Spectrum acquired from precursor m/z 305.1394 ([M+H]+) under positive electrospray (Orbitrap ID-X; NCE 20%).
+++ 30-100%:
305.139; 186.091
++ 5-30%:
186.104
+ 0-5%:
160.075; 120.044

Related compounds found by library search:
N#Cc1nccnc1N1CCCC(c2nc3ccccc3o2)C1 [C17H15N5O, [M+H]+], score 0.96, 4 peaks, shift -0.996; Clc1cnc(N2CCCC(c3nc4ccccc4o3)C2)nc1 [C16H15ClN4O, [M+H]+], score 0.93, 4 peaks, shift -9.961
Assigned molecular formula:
C18H16N4O
Canonical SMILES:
N#Cc1ccc(N2CCCC(c3nc4ccccc4o3)C2)nc1
